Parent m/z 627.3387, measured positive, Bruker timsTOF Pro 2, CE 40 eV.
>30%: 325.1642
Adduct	[2M+Na]+
Formula	C16H22N4O2
Fragments	325.1642 C16H22N4NaO2+
